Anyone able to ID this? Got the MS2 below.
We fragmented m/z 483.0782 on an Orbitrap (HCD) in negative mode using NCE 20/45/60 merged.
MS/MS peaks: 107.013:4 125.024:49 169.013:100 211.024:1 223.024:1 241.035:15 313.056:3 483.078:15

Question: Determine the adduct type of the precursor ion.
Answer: [M-H]-
Question: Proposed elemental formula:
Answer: C20H20O14
Question: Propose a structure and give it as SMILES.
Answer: C(OC(=O)c1cc(O)c(O)c(O)c1)C1OC(O)C(O)(COC(=O)c2cc(O)c(O)c(O)c2)C1O
Question: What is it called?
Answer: Hamamelitannin
Question: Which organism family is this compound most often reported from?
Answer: Hamamelidaceae
